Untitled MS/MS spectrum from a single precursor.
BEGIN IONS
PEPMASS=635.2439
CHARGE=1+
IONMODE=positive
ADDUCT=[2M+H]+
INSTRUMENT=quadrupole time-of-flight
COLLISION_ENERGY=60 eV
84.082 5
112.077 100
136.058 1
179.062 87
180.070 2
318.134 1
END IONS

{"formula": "C16H16FN3O3", "rdbe": "10", "smiles": "O=C(Nc1nc(-c2ccccc2F)co1)C1CCCC(=O)N1C", "name": "N-[4-(2-fluorophenyl)-1,3-oxazol-2-yl]-1-methyl-6-oxopiperidine-2-carboxamide"}
